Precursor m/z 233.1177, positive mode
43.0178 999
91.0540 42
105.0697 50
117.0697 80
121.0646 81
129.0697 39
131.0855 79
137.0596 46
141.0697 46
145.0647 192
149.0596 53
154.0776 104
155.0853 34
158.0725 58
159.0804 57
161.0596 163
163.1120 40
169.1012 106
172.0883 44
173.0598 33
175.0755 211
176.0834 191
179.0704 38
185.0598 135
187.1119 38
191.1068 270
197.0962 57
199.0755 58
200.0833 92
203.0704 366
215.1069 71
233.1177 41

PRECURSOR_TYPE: [M+H]+. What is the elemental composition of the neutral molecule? C14H16O3. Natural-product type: Terpenoids / Meroterpenoids / Merohemiterpenoids. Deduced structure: COc1cc2c(cc1C(C)=O)C=CC(C)(C)O2. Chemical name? Encecalin. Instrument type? Orbitrap ID-X. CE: 45% (normalized).
